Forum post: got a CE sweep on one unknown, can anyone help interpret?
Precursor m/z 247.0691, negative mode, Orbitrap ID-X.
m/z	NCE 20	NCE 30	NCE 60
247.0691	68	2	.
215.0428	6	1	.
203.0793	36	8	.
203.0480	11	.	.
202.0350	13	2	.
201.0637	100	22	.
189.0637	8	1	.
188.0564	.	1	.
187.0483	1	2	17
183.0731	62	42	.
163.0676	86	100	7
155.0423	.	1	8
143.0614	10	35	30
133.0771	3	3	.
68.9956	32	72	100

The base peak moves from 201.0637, C9H8F3N2-, at the lowest energy to 68.9956, CF3-, at the highest.
Ion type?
[M-H]-
Based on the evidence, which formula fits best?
C10H11F3N2O2
Identify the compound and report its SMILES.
O=C(O)Cn1nc(C(F)(F)F)c2c1CCCC2
